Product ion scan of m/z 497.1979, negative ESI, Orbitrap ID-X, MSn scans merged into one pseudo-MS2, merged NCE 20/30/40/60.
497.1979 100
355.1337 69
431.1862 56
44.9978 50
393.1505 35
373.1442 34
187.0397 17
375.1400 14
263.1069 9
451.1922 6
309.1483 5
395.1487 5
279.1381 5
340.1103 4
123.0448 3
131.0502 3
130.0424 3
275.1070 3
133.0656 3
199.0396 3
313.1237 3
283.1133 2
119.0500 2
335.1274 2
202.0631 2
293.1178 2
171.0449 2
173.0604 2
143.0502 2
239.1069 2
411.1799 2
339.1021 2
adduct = [M+HCOO]-
neutral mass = 452.2010
candidate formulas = C17H27F3N6O5 (+0.4 ppm), C18H35ClF2O8 (+1.9 ppm), C30H28O4 (+2.1 ppm), C24H30F2O6 (-3.0 ppm), C19H36N2O6S2 (-3.9 ppm); 99 CHNOPSFCl formulas within 5 ppm
formula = C24H30F2O6
fragments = 451.1922 C24H29F2O6-, 431.1862 C24H28FO6-, 395.1487 C23H23O6-
class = Steroids and steroid derivatives / Hydroxysteroids
smiles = CC1(C)OC2CC3C4CC(F)C5=CC(=O)C=CC5(C)C4(F)C(O)CC3(C)C2(C(=O)CO)O1
name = Fluocinolone acetonide
